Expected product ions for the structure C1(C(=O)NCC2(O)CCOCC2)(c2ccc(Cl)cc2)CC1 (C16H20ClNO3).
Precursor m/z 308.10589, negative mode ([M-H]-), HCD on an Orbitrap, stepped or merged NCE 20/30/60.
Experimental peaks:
41.99803 33 CNO-
156.06613 11 C7H10NO3-
178.04387 4
308.10610 100 C16H19ClNO3-
